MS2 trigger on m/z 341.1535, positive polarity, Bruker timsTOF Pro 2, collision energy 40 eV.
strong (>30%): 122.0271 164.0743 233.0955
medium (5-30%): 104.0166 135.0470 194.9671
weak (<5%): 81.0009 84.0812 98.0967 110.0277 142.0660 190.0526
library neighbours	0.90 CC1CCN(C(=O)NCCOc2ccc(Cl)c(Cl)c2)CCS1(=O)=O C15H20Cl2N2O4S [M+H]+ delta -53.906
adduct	[M+H]+
neutral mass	340.1457
formula	C16H24N2O4S
smiles	Cc1cccc(OCCNC(=O)N2CCC(C)S(=O)(=O)CC2)c1
